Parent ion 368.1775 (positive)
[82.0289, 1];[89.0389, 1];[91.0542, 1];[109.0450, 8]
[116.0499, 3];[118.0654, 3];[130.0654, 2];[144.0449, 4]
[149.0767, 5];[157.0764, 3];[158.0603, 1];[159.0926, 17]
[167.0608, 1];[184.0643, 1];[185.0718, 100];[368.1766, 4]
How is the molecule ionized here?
[M+H]+
Monoisotopic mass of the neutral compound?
367.1696
Molecular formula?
C21H22FN3O2
List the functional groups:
amide, alcohol, benzene ring, pyrazole, aryl fluoride
Structure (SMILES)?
Cc1cc(C(=O)NCC(CO)Cc2ccccc2F)nn1-c1ccccc1
Instrument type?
Bruker timsTOF Pro 2
Which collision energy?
40 eV
CCS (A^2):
191.1
